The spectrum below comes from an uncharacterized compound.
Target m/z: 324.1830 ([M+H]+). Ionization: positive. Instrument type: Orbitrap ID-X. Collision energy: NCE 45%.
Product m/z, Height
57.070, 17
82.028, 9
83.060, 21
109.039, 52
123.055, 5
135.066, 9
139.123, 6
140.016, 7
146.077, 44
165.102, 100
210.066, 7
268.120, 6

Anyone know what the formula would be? C18H21N5O. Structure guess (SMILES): Cn1cc(C(=O)Nc2cccc(-c3cn[nH]c3)c2)c(C(C)(C)C)n1.
